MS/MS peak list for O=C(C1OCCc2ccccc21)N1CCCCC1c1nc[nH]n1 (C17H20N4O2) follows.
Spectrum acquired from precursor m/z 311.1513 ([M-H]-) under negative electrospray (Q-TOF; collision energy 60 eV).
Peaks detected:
strong (>30%): 151.0989
medium (5-30%): 107.0483 68.0249 149.0829 94.0413
weak (<5%): 81.0339 121.0506 82.0426
Collision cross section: 175.8
